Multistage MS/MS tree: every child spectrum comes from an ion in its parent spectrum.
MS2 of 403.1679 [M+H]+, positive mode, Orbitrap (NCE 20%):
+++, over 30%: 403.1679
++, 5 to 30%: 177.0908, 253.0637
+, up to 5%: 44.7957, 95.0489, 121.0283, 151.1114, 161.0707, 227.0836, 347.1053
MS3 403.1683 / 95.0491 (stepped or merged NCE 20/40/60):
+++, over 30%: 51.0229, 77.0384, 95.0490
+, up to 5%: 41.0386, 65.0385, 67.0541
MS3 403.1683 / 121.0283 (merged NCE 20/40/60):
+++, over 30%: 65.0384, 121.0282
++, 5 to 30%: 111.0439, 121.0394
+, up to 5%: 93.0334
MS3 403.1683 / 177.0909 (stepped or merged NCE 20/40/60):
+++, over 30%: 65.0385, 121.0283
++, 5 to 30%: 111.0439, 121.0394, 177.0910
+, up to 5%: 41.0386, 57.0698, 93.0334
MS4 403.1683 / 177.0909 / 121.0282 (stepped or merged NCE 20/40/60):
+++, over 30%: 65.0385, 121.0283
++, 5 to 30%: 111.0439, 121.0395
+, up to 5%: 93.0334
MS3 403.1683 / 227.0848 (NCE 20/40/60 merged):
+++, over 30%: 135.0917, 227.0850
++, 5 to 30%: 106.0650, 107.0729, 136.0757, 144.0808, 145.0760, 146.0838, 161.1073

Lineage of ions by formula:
C21H27N2O4S+, minus C15H20N2O3S gives C6H7O+
C21H27N2O4S+, minus C14H22N2O2S gives C7H5O2+
C21H27N2O4S+, minus C10H14N2O2S gives C11H13O2+, minus C4H8 gives C7H5O2+
C21H27N2O4S+, minus C11H12O2 gives C10H15N2O2S+
{"formula": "C21H26N2O4S", "smiles": "CCCCOc1ccc(C(=O)Nc2cc(N3CCCS3(=O)=O)ccc2C)cc1"}
